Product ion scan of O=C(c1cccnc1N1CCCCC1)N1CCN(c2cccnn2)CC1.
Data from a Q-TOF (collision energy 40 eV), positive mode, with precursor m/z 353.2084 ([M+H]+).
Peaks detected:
intense [30-100%] at m/z 189.1028 [C11H13N2O+] 161.0715 [C9H9N2O+].
moderate [5-30%] at m/z 171.0921 [C11H11N2+] 133.0764 [C8H9N2+].
faint [0-5%] at m/z 135.0557 [C7H7N2O+] 147.0922 [C9H11N2+] 147.0556 [C8H7N2O+].
